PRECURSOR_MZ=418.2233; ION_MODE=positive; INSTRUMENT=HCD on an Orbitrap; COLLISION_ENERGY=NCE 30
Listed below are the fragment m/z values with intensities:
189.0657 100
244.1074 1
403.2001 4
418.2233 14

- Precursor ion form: [M+H]+
- Precursor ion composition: C24H28N5O2+
- Neutral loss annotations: CH3 (a methyl radical) to 403.2001
- MolecularFormula: C24H27N5O2
- Structure, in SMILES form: COc1c2ccc(C(=O)N3CC(n4c(C(C)(C)C)nc5ccccc54)C3)cc2nn1C
